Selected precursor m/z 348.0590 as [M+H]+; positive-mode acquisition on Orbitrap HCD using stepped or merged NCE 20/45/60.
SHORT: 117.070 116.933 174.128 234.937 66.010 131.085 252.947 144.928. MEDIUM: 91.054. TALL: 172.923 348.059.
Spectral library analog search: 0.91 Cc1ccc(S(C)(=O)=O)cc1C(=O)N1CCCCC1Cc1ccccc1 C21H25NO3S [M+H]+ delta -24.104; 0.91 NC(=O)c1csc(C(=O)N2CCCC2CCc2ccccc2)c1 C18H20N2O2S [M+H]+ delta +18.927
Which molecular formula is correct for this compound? C17H18BrNO2
Candidate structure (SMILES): O=C(c1ccc(Br)o1)N1CCC(Cc2ccccc2)CC1
Chemical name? 4-benzyl-1-(5-bromo-2-furoyl)piperidine
